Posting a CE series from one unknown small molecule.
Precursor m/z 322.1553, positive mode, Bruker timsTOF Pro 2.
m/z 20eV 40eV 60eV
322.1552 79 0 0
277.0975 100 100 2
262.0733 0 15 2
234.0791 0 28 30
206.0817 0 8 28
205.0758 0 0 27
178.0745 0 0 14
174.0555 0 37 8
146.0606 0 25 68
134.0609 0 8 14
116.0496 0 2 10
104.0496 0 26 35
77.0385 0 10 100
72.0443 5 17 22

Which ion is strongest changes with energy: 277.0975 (C17H13N2O2+) at the low end, 77.0385 (C6H5+) at the high end.
adduct: [M+H]+
fragments: 277.0975 C17H13N2O2+, 262.0733 C16H10N2O2+, 234.0791 C15H10N2O+, 205.0758 C14H9N2+, 77.0385 C6H5+, 72.0443 C3H6NO+
formula: C19H19N3O2
smiles: COc1ccc(-c2nn(-c3ccccc3)cc2C(=O)N(C)C)cc1
